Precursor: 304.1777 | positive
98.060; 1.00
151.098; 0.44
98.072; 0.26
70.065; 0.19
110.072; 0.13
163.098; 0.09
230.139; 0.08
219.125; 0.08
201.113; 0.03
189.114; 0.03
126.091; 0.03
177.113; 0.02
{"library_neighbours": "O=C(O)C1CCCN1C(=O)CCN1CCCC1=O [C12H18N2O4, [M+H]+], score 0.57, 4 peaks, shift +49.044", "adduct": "[M+H]+", "formula": "C15H21N5O2", "groups": "amide; nitrile; pyrrolidine; pyrazole", "smiles": "C(#N)CCn1nc(NC(=O)C2CCN(C(=O)CC)C2)cc1C", "name": "N-[1-(2-cyanoethyl)-5-methyl-1H-pyrazol-3-yl]-1-propanoylpyrrolidine-3-carboxamide", "instrument": "Bruker timsTOF Pro 2", "collision_energy": "40 eV", "ccs": "168.2"}
